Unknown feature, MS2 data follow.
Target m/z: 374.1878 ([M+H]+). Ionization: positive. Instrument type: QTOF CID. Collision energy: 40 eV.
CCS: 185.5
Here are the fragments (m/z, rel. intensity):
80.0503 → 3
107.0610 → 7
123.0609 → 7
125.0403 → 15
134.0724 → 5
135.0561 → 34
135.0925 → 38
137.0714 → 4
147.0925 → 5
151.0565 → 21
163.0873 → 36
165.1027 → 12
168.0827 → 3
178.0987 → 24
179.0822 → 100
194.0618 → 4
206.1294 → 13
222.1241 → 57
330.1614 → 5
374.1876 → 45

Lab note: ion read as [M+H]+, so M = 374.1878 - 1.0073 = 373.1805 Da.
Elemental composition C20H24FN3O3 (+0.9 ppm, RDBE 10), picked from 70 formulas within 10 ppm.
The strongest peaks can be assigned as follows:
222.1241 C11H16N3O2+, loss of C9H9FO
165.1027 C9H13N2O+, loss of C11H12FNO2
151.0565 C9H8FO+, loss of C11H17N3O2
125.0403 C7H6FO+, loss of C13H19N3O2
123.0609 C8H8F+, loss of C12H17N3O3
Fragment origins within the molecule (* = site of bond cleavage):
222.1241 *N(*)C(=O)c1c2c(nn1CC)C(C)OC(C)C2
151.0565 *CCOc1ccc(F)cc1C*
Pretty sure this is O=C(c1c2c(nn1CC)C(C)OC(C)C2)N1CCOc2ccc(F)cc2C1 - formula checks out as C20H24FN3O3.
